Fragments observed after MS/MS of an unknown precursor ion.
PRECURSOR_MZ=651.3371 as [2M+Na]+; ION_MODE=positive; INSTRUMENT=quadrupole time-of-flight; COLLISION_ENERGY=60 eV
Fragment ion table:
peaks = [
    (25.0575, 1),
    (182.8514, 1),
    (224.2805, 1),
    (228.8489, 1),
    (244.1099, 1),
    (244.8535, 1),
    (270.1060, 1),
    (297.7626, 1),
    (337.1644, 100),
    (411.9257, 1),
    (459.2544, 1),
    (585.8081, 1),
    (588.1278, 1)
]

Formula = C17H22N4O2
Name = [(3S,4R)-1-(4-ethylpyridine-2-carbonyl)-4-(1-methyl-1H-pyrazol-4-yl)pyrrolidin-3-yl]methanol
Smiles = c1c(C2CN(C(=O)c3cc(CC)ccn3)CC2CO)cnn1C
